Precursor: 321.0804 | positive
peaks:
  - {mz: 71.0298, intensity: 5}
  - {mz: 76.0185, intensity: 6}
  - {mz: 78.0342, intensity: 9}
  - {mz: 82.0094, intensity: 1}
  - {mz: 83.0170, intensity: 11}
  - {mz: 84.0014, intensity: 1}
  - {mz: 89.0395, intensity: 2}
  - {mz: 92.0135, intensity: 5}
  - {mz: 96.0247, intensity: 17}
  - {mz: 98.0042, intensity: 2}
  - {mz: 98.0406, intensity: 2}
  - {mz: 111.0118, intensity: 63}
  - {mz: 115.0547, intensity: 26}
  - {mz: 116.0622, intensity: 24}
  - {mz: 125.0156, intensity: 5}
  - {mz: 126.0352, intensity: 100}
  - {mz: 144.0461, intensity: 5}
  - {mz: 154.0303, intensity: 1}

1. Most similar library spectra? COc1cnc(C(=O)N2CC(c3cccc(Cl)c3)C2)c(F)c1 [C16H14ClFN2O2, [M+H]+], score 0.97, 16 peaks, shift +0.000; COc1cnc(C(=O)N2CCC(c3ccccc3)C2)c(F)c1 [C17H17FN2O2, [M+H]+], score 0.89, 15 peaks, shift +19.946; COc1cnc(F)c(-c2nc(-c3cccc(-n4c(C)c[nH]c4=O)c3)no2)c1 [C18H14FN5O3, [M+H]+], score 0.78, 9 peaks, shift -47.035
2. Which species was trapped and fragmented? [M+H]+
3. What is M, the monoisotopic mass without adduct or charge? 320.0728
4. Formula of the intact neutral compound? C16H14ClFN2O2
5. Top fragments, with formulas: 126.0352 C6H5FNO+; 116.0622 C9H8+; 115.0547 C9H7+; 96.0247 C5H3FN+; 92.0135 C5H2NO+; 83.0170 C4H2FN+; 78.0342 C5H4N+; 76.0185 C5H2N+
6. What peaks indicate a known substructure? 125.0156 = chlorobenzyl
7. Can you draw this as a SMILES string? COc1cnc(C(=O)N2CC(c3ccc(Cl)cc3)C2)c(F)c1
8. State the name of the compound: 2-[3-(4-chlorophenyl)azetidine-1-carbonyl]-3-fluoro-5-methoxypyridine
9. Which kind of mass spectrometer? Bruker timsTOF Pro 2
10. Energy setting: 60 eV
11. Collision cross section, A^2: 173.0
